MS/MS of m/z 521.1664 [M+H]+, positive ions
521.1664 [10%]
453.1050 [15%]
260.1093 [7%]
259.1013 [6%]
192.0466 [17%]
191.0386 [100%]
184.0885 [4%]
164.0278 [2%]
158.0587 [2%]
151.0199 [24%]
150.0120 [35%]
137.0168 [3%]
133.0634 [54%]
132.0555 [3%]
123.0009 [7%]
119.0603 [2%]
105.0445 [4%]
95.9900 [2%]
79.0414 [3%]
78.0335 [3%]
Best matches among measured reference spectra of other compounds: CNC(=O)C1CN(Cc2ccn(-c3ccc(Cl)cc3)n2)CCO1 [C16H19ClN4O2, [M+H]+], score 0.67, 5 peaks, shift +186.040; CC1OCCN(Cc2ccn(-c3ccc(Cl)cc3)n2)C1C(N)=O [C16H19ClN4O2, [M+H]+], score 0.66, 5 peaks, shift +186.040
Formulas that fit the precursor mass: C18H34ClN2O11P (+0.5 ppm), C14H31ClF2N4O12 (-0.7 ppm), C27H28N4O3S2 (-2.2 ppm), C20H37ClO9S2 (+4.6 ppm), C20H28ClF2N6O4P (+4.8 ppm); 258 CHNOPSFCl formulas within 5 ppm
Write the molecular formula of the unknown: C27H28N4O3S2
State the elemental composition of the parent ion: C27H29N4O3S2+
Structure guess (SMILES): C1CCCC1Sc1nnc(COc2ccc(-c3ccc(S(C)(=O)=O)cc3)c(C)c2)n1-c1cccnc1
MS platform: Orbitrap ID-X, MSn scans merged into one pseudo-MS2
Collision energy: merged NCE 20/30/40/60
